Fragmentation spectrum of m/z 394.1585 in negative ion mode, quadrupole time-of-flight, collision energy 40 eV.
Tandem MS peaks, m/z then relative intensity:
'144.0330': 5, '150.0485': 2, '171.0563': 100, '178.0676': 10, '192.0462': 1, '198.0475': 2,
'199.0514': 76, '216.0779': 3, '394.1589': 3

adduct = [M-H]-
neutral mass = 395.1645
precursor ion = C22H21FN3O3-
fragments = 216.0779 C11H10N3O2-, 199.0514 C11H7N2O2-, 178.0676 C10H9FNO-, 171.0563 C10H7N2O-, 144.0330 C8H4N2O-
formula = C22H22FN3O3
rdbe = 13
groups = amide; methoxy; benzene ring; pyrrolidine; pyrimidine; aryl fluoride
smiles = COc1ccc(C2CCCN2C(=O)CCc2nc3ccccc3c(=O)[nH]2)cc1F
